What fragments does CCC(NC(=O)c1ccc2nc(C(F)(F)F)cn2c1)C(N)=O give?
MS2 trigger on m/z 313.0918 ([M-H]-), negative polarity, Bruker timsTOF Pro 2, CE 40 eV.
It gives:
Major, above 30% of base peak	185.034 [C8H4F3N2-]
Moderate, 5-30%	88.001 / 127.052 [C5H7N2O2-] / 165.027 [C8H3F2N2-] / 227.081 / 240.038
Minor, below 5%	122.060 / 135.016 / 270.085 [C12H11F3N3O-]
Collision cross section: 169.0
